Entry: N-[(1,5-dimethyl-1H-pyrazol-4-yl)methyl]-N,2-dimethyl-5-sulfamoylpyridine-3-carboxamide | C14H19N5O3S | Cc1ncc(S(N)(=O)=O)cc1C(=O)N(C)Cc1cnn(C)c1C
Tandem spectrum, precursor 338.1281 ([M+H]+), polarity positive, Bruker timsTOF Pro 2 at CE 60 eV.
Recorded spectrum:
80.051 / 7; 92.050 / 11; 107.061 / 2; 109.077 / 100; 120.045 / 2; 159.092 / 5; 171.023 / 7; 199.018 / 4
